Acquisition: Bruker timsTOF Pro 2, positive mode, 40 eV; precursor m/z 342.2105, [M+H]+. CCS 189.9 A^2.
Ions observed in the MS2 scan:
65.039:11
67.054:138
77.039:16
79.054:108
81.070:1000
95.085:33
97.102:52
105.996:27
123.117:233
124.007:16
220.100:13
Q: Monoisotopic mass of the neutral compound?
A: 341.2025
Q: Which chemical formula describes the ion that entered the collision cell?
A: C18H32NO3S+
Q: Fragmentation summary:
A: 123.117 C9H15+, 97.102 C7H13+, 95.085 C7H11+, 81.070 C6H9+, 79.054 C6H7+, 67.054 C5H7+
Q: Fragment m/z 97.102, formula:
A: C7H13+
Q: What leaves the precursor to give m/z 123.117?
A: C9H17NO3S
Q: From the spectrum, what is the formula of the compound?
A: C18H31NO3S
Q: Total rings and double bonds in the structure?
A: 4
Q: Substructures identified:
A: amide
Q: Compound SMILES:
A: CC(NC(=O)CS(=O)(=O)CC1CCCCC1)C1CC2CCC1C2
Q: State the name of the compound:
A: N-(1-{bicyclo[2.2.1]heptan-2-yl}ethyl)-2-cyclohexylmethanesulfonylacetamide
